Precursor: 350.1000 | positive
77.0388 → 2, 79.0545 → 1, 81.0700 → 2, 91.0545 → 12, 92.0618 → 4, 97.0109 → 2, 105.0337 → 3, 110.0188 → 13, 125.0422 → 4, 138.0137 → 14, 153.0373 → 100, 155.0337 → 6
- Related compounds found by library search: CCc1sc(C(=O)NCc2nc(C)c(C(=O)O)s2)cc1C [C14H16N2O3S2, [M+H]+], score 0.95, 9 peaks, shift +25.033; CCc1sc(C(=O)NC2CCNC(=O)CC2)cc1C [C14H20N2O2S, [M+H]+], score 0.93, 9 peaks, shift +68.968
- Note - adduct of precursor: [M+H]+
- Which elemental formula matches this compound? C16H19N3O2S2
- Report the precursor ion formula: C16H20N3O2S2+
- Assigned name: 1-(5-ethyl-4-methylthiophene-2-carbonyl)-N-(1,3-thiazol-2-yl)pyrrolidine-2-carboxamide
- Elucidated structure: c1cnc(NC(=O)C2CCCN2C(=O)c2cc(C)c(CC)s2)s1
- Instrument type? Bruker timsTOF Pro 2
- CE: 60 eV
- CCS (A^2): 183.7
